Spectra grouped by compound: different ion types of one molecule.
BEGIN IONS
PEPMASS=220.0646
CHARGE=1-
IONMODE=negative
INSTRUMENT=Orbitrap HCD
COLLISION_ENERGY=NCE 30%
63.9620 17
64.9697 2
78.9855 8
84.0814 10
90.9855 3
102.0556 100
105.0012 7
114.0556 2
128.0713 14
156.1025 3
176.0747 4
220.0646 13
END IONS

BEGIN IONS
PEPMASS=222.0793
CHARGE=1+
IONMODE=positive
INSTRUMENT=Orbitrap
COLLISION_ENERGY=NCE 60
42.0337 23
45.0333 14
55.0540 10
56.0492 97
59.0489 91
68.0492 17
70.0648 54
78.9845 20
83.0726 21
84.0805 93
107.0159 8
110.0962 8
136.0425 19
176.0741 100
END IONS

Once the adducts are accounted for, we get 221.0719 from 220.0646 as [M-H]-, 221.0720 from 222.0793 as [M+H]+.
Question: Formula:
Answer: C8H15NO4S
Question: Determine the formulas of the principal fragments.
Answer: from the [M+H]+ precursor, 176.0741 C7H14NO2S+, 84.0805 C5H10N+, 70.0648 C4H8N+, 59.0489 C3H7O+, 56.0492 C3H6N+
Question: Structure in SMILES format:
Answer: CC(C)(C(=O)O)N1CCS(=O)(=O)CC1
